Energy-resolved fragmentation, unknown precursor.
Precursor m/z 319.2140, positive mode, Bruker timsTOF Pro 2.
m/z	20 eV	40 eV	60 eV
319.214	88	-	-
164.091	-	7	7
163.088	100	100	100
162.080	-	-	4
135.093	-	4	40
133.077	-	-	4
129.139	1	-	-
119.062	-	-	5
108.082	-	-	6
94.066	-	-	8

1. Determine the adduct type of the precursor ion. [M+H]+
2. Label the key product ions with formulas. 163.088 C9H11N2O+; 135.093 C8H11N2+
3. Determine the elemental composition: C17H26N4O2
4. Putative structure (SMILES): Cc1cc(C)c(NC(=O)N2CCNC(=O)C2CC(C)C)c(C)n1
